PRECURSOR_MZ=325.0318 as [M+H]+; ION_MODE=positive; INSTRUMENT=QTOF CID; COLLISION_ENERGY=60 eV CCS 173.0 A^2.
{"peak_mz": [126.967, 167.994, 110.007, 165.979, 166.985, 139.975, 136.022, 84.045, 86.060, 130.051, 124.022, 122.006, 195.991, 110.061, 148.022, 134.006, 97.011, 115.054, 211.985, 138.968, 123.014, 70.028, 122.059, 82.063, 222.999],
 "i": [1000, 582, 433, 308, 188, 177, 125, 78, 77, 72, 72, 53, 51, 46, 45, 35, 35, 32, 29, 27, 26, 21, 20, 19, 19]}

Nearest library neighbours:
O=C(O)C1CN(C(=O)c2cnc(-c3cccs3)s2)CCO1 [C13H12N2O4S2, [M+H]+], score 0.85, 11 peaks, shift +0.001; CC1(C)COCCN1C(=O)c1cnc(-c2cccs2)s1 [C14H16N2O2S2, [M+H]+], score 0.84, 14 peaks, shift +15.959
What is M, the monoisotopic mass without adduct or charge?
324.0238
So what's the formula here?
C13H12N2O4S2
Inferred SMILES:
O=C(O)C1COCCN1C(=O)c1cnc(-c2cccs2)s1
